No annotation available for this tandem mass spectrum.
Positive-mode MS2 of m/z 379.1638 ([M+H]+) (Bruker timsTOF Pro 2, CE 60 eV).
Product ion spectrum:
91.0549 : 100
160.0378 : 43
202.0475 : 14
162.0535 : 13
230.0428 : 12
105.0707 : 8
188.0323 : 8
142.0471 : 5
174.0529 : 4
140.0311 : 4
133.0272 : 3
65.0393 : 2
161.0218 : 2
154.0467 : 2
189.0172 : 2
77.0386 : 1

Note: [M+H]+ assumed; M = 379.1638 - 1.0073 = 378.1565 Da.
10 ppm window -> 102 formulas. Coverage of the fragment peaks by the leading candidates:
C15H19FN8O3 +0.3 ppm, 100%
C20H21F3N2O2 +2.7 ppm, 100%
C18H18N8O2 +3.3 ppm, 100%
In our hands C20H21F3N2O2 and C18H18N8O2 covered the product ions equally; we went with C20H21F3N2O2 (+2.7 ppm, RDBE 10).
Key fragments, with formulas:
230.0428 C10H7F3NO2+, loss of C10H15N
202.0475 C9H7F3NO+, loss of C11H15NO
188.0323 C8H5F3NO+, loss of C12H17NO
174.0529 C8H7F3N+, loss of C12H15NO2
162.0535 C7H7F3N+, loss of C13H15NO2
160.0378 C7H5F3N+, loss of C13H17NO2
140.0311 C7H4F2N+, loss of C13H18FNO2
Substructures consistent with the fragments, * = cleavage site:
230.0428 *C(=O)c1cc(NC(C)=O)cc(C(F)(F)F)c1
202.0475 *c1cc(NC(C)=O)cc(C(F)(F)F)c1
162.0535 *Nc1cc(*)cc(C(F)(F)F)c1
160.0378 *Nc1cc(*)cc(C(F)(F)F)c1
The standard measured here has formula C20H21F3N2O2 and structure CC(=O)Nc1cc(C(=O)NCC(C)(C)c2ccccc2)cc(C(F)(F)F)c1.
